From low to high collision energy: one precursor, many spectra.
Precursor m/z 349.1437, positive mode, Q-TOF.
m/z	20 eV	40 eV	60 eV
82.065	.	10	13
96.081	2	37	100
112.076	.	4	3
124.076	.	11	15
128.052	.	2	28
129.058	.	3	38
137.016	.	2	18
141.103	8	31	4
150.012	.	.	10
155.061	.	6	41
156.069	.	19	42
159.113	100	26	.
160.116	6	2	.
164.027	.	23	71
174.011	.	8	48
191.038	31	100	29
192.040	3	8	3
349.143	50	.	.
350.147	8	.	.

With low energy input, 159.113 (C7H15N2O2+) is the prominent product ion; with high energy input, 96.081 (C6H10N+) is.
Question: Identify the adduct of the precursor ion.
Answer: [M+H]+
Question: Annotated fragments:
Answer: 191.038 C10H8ClN2+; 174.011 C10H5ClN+; 159.113 C7H15N2O2+; 156.069 C10H8N2+; 155.061 C10H7N2+; 141.103 C7H13N2O+; 128.052 C9H6N+; 124.076 C7H10NO+
Question: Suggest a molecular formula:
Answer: C17H21ClN4O2
Question: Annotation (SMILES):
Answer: NC(=O)CC1(O)CCCN(Cc2c[nH]nc2-c2cccc(Cl)c2)C1
Question: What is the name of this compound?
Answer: 2-(1-{[3-(3-chlorophenyl)-1H-pyrazol-4-yl]methyl}-3-hydroxypiperidin-3-yl)acetamide
